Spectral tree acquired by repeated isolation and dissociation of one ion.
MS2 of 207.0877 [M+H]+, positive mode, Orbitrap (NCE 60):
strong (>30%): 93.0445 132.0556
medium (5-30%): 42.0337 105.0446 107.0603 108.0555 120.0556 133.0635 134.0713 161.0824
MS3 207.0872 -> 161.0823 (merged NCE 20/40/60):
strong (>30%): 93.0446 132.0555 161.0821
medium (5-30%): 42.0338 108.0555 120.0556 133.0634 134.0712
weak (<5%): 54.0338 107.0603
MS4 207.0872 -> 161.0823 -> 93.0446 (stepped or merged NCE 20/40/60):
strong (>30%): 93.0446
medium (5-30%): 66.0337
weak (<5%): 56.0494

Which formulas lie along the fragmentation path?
C9H11N4O2+ -(CH2O2)-> C8H9N4+ -(C3H4N2)-> C5H5N2+
formula	C9H10N4O2
smiles	Cn1cc(-c2ccn(CC(=O)O)n2)cn1
